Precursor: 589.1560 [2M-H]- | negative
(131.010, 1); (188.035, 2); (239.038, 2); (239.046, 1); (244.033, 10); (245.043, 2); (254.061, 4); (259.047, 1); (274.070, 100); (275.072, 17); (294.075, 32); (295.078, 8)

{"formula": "C15H12F3NO2", "fragments": "294.075 C15H11F3NO2-", "instrument": "Bruker timsTOF Pro 2", "collision_energy": "40 eV", "ccs": "221.1"}
